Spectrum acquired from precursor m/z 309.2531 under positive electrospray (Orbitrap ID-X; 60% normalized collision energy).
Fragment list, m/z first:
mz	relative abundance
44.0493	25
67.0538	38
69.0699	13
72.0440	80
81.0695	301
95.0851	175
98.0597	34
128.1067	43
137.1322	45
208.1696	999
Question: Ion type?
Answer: [M+H]+
Question: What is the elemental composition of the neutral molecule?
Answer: C18H32N2O2
Question: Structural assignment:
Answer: O=C(NCCN1CCC(O)CC1)C1CCCC2CCCCC21
